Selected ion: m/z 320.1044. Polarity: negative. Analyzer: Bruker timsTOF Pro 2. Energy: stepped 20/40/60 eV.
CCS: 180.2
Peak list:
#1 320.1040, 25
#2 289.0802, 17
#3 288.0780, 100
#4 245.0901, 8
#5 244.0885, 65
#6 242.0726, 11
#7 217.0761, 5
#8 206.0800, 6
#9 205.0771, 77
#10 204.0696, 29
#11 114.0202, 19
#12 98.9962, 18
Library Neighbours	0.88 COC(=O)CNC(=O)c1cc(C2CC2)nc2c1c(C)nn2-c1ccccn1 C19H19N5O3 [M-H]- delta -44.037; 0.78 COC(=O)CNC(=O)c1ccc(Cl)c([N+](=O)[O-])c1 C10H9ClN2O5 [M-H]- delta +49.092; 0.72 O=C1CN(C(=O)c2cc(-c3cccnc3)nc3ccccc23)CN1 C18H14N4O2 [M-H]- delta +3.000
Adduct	[M-H]-
Neutral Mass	321.1113
Candidate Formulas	C18H15N3O3 (+1.0 ppm), C16H17F2N3S (+1.7 ppm), C10H19N5O5S (+3.1 ppm), C9H22Cl2FN5O2 (-5.5 ppm), C9H20N7O2PS (-6.2 ppm); 52 CHNOPSFCl formulas within 10 ppm
Formula	C18H15N3O3
Neutral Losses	CH4O (methanol) to 288.0780
Rdbe	13
Smiles	COC(=O)CNC(=O)c1cc(-c2ccncc2)nc2ccccc12
